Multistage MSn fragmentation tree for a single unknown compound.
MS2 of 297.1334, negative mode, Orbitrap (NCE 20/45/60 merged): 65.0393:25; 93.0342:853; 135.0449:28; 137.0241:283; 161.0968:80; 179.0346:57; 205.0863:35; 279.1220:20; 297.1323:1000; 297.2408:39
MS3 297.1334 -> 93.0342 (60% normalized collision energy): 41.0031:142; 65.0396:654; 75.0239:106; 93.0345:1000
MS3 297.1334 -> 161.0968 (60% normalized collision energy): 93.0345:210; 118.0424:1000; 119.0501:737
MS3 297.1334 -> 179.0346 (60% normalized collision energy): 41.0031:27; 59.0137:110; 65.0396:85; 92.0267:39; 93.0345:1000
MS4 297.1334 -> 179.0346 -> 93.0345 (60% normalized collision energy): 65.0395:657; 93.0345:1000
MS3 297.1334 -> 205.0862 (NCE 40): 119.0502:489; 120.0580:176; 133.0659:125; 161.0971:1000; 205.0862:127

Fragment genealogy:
C15H21O6- -(C9H16O5)-> C6H5O-
C15H21O6- -(C4H8O5)-> C11H13O-
C15H21O6- -(C6H14O2)-> C9H7O4- -(C3H2O3)-> C6H5O-
C15H21O6- -(C3H8O3)-> C12H13O3-
1. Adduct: [M-H]-
2. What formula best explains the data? C15H22O6
3. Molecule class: Sesquiterpenoids
4. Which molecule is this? 3-hydroxy-4-(2,6,7-trihydroxy-6-methylheptan-2-yl)benzoic acid
5. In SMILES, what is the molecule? CC(O)(CO)CCCC(C)(O)c1ccc(C(=O)O)cc1O
